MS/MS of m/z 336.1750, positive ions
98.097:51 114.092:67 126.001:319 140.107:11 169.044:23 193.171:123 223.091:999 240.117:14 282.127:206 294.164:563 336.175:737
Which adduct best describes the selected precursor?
[M+H]+
Which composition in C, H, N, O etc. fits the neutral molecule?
C17H25N3O2S
The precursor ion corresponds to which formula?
C17H26N3O2S+
Annotate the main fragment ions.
294.164 C15H24N3OS+; 282.127 C13H20N3O2S+; 223.091 C11H15N2OS+; 193.171 C12H21N2+; 126.001 C5H4NOS+
Neutral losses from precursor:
C2H2O (ketene) to 294.164
Any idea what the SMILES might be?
CC(=O)N(C1CCC1)C1CCCN(C(=O)c2csnc2C)CC1
Instrument:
Bruker timsTOF Pro 2
Energy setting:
20 eV
CCS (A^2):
178.6
